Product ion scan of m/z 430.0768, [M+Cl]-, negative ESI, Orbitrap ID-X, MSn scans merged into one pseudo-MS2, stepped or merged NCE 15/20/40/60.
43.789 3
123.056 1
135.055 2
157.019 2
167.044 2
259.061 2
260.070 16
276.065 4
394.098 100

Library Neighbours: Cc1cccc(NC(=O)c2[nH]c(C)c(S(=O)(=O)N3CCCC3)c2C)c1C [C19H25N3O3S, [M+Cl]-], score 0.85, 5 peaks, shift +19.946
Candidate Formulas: C25H18NO2P (-0.3 ppm), C11H21F4N5O2S2 (+0.3 ppm), C11H22FNO13 (-0.3 ppm), C18H22ClN3O3S (+0.9 ppm), C17H27Cl2NO3S (-3.7 ppm); 84 CHNOPSFCl formulas within 5 ppm
Formula: C18H22ClN3O3S
Precursor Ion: C18H22Cl2N3O3S-
Neutral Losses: ClH (hydrogen chloride) to 394.098
Class: Carboxylic acid derivatives
Smiles: Cc1[nH]c(C(=O)NCc2ccccc2Cl)c(C)c1S(=O)(=O)N1CCCC1
Name: N-[(2-CHLOROPHENYL)METHYL]-3,5-DIMETHYL-4-(PYRROLIDINE-1-SULFONYL)-1H-PYRROLE-2-CARBOXAMIDE
